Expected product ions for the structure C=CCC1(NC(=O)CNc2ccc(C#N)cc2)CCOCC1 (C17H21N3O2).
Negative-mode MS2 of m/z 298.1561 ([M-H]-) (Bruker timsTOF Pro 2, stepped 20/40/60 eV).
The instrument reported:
174.067:100[C9H8N3O-] 298.157:96[C17H20N3O2-] 117.046:23[C7H5N2-] 102.035:20[C7H4N-] 226.099:7[C13H12N3O-] 131.061:5[C8H7N2-] 157.041:3[C9H5N2O-] 156.056:2[C9H6N3-]
